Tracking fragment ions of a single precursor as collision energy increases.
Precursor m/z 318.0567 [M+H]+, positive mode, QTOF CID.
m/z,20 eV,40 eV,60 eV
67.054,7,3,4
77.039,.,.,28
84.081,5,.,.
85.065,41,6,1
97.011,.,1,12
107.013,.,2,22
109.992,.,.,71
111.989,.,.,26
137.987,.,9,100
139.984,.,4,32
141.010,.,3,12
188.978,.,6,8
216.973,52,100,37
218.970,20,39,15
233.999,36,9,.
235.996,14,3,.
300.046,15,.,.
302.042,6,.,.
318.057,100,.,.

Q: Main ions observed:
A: 300.046 C13H15ClNO3S+; 233.999 C8H9ClNO3S+; 216.973 C8H6ClO3S+; 141.010 C7H6ClO+; 85.065 C5H9O+; 77.039 C6H5+
Q: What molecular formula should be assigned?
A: C13H16ClNO4S
Q: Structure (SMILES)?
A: O=C(NCC1CCCO1)c1cc(S(C)(=O)=O)ccc1Cl
